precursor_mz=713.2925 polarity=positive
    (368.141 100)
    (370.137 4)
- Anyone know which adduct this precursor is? [2M+Na]+
- From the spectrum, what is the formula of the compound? C18H23N3O2S
- MS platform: Bruker timsTOF Pro 2
- CE: 20 eV
- Collision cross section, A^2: 259.1
